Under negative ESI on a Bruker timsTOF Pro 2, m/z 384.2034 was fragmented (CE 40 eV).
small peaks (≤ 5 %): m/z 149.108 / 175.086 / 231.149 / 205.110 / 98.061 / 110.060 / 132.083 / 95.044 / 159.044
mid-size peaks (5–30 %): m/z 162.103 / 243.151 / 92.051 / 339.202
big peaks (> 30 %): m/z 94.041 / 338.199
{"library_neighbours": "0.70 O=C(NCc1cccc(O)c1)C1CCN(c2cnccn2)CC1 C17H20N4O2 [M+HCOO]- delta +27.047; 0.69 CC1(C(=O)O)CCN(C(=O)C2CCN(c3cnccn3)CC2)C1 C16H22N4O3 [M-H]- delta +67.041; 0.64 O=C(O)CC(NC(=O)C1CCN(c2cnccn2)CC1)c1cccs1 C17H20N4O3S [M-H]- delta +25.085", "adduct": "[M+HCOO]-", "candidate_formulas": "C19H25N5O (-2.1 ppm), C16H34FNOS2 (-4.1 ppm), C11H26FN7O4 (+6.4 ppm), C17H30N3O2P (-7.0 ppm), C15H33NO5S (-8.1 ppm); 21 CHNOPSFCl formulas within 10 ppm", "formula": "C19H25N5O", "fragments": "338.199 C19H24N5O-; 243.151 C15H19N2O-; 231.149 C14H19N2O-; 175.086 C10H11N2O-; 162.103 C9H12N3-; 149.108 C9H13N2-; 94.041 C4H4N3-; 92.051 C6H6N-", "smiles": "CC(CNc1ccccc1)NC(=O)C1CCN(c2cnccn2)CC1"}
